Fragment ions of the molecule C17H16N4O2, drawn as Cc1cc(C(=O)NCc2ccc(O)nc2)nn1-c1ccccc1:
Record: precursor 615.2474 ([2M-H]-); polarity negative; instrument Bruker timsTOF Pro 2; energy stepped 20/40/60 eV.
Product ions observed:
mzs: [200.0818,307.1194,201.0806,116.0502]
intensities: [100,95,6,6]
ann: ["C11H10N3O-","C17H15N4O2-",null,null]
